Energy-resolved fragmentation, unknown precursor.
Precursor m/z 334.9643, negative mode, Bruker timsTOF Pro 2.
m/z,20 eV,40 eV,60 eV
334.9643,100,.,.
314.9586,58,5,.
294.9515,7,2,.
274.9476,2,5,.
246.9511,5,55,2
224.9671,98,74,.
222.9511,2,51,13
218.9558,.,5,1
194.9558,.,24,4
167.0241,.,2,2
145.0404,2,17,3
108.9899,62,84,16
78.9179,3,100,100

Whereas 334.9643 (C11H7BrF3N2O2-) is the most intense fragment under gentle conditions, 78.9179 (Br-) prevails under harsh ones.
ADDUCT: [M-H]-
FORMULA: C11H8BrF3N2O2
SMILES: C(=O)(CC(F)(F)F)N1CC(=O)Nc2ccc(Br)cc21
